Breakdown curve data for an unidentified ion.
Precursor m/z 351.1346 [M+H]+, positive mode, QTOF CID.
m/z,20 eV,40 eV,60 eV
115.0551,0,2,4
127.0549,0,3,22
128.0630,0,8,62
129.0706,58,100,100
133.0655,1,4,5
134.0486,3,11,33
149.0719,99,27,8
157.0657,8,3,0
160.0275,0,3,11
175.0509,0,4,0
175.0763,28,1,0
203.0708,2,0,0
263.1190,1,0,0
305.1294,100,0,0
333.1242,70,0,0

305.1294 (C19H17N2O2+) rules the low-energy spectrum, and 129.0706 (C10H9+) rules the high-energy one.
Which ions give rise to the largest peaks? 333.1242 C20H17N2O3+, 305.1294 C19H17N2O2+, 175.0763 C11H11O2+, 160.0275 C8H4N2O2+, 149.0719 C8H9N2O+, 134.0486 C7H6N2O+, 129.0706 C10H9+, 128.0630 C10H8+
Which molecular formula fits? C20H18N2O4
Name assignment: 2-{[(5-cyano-2-methoxyphenyl)carbamoyl]methyl}-2,3-dihydro-1H-indene-2-carboxylic acid
2D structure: COc1ccc(C#N)cc1NC(=O)CC1(C(=O)O)Cc2ccccc2C1
